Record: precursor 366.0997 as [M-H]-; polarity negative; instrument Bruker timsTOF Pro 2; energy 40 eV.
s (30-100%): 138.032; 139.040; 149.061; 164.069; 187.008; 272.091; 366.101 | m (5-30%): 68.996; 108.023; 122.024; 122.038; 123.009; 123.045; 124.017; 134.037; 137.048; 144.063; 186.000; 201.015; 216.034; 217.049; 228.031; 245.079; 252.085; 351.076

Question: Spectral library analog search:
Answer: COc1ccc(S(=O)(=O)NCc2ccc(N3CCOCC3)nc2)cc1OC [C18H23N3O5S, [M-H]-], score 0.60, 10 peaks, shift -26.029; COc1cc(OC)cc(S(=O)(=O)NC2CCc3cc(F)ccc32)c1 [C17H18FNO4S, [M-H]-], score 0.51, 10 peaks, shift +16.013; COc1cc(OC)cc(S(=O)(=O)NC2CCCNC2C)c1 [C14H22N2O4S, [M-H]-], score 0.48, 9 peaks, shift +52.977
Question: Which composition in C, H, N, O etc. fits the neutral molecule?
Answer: C15H20F3NO4S
Question: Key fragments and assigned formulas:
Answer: 228.031 C7H9F3NO2S-, 216.034 C8H10NO4S-, 187.008 C7H7O4S-, 164.069 C7H9F3N-, 123.045 C7H7O2-
Question: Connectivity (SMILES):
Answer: COc1ccc(S(=O)(=O)NC2CCCC(C(F)(F)F)C2)cc1OC
